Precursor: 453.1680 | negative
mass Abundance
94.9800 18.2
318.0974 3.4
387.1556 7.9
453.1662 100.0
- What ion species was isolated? [M-H]-
- Anyone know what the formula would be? C25H22N6O3
- Fragment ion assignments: 387.1556 C21H19N6O2-
- Annotation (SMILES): CC#CC(=O)N1CCC(n2c(=O)n(-c3ccc(Oc4ccccc4)cc3)c3c(N)ncnc32)C1
- Compound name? Tirabrutinib
- MS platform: Orbitrap ID-X
- Collision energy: NCE 20%
